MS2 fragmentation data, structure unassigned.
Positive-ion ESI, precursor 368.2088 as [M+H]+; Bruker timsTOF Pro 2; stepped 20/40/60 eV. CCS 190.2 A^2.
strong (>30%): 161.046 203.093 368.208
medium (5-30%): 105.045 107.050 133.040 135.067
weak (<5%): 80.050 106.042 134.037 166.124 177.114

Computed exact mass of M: 367.2008
Best-matching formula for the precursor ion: C20H26N5O2+
Exercise: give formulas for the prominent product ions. 203.093 C10H11N4O+; 161.046 C7H5N4O+; 135.067 C6H7N4+
Annotation, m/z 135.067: C6H7N4+
Going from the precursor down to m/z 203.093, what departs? C10H15NO
Marker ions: 107.050 = hydroxybenzyl
Give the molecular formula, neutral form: C20H25N5O2
Total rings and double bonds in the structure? 11
Substructures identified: phenol, urea, benzene ring, pyridine, pyrazole
Q: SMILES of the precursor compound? CC(CCc1ccc(O)cc1)NC(=O)Nc1cnc2c(cnn2C(C)C)c1
